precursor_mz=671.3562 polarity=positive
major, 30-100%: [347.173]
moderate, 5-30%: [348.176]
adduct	[2M+Na]+
neutral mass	324.1838
formula	C20H24N2O2
precursor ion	C40H48N4NaO4+
rdbe	10
instrument	Bruker timsTOF Pro 2
collision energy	40 eV
ccs	262.0
